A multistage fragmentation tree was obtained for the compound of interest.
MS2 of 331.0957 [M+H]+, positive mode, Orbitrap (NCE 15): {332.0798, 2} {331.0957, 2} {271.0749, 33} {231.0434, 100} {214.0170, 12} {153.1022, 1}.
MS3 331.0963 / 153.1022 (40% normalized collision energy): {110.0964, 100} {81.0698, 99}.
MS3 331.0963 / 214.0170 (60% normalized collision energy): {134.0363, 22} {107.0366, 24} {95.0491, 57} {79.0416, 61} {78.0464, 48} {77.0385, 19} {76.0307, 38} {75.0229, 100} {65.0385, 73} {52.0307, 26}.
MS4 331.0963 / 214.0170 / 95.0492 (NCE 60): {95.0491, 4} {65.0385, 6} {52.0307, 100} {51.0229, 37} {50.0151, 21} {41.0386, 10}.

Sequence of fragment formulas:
C13H19N2O6S+, minus C5H11NO2 gives C8H8NO4S+
{"formula": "C13H18N2O6S", "smiles": "COc1ccc(S(=O)(=O)NC(C)(C)CC(=O)O)cc1C(N)=O"}
